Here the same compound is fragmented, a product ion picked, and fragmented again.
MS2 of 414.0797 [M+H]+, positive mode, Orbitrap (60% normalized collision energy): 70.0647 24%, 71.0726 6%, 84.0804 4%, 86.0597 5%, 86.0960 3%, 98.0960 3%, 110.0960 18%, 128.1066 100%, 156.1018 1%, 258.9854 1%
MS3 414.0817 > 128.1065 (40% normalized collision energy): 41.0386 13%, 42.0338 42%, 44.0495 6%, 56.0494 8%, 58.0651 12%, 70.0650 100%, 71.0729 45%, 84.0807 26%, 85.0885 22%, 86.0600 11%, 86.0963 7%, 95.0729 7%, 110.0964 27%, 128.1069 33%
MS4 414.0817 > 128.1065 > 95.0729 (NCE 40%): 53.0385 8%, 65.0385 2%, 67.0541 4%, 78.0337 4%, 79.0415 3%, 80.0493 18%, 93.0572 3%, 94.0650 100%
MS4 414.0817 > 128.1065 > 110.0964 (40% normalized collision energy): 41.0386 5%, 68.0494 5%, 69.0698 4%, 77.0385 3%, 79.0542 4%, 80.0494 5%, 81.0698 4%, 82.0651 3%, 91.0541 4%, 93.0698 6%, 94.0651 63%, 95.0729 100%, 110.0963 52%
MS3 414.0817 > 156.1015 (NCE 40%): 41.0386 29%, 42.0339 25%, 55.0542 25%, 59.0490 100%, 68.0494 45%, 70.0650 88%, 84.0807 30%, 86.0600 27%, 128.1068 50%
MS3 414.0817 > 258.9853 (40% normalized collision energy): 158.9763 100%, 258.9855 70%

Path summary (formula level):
C18H22Cl2N3O2S+ -(C11H8Cl2N2OS)-> C7H14NO+ -(CH5O)-> C6H9N+
C18H22Cl2N3O2S+ -(C11H8Cl2N2OS)-> C7H14NO+ -(H2O)-> C7H12N+
C18H22Cl2N3O2S+ -(C10H8Cl2N2S)-> C8H14NO2+
C18H22Cl2N3O2S+ -(C8H13NO2)-> C10H9Cl2N2S+
Best-fit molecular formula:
C18H21Cl2N3O2S
What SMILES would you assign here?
CC1CN(CC(=O)Nc2ncc(Cc3ccc(Cl)cc3Cl)s2)CC(C)O1
